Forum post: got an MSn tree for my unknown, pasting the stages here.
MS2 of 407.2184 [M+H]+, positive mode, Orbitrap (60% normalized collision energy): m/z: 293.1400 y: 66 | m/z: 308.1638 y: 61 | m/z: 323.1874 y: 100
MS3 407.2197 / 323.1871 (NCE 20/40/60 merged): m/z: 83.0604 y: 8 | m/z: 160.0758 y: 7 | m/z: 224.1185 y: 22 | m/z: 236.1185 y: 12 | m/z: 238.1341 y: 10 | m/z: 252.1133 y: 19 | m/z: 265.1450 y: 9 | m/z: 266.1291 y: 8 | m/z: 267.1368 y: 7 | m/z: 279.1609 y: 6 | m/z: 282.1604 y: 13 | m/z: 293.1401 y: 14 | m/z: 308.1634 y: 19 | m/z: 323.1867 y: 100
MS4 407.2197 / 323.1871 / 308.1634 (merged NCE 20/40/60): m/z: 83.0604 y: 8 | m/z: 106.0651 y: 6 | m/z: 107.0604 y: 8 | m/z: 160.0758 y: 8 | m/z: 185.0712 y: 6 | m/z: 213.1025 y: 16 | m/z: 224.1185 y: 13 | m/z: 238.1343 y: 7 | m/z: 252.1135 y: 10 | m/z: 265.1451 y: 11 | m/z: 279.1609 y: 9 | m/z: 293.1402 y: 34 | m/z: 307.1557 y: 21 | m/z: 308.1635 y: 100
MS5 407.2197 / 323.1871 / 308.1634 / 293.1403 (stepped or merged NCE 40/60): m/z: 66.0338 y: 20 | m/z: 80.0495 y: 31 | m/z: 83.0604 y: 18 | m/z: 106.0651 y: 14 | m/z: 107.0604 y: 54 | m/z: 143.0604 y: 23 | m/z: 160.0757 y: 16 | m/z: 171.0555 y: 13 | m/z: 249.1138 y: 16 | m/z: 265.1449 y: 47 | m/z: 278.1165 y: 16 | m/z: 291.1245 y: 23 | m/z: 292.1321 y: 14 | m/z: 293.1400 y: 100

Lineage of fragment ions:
C22H27N6O2+, minus C3H4N2O gives C19H23N4O+, minus CH3 gives C18H20N4O+, minus CH3 gives C17H17N4O+
FORMULA	C22H26N6O2
CLASS	Organoheterocyclic compounds > Azoles
SMILES	CCC(Nc1cc(C)nc2c(-c3ccc(OC)cc3C)c(C)nn12)c1nc(C)no1
NAME	Verucerfont
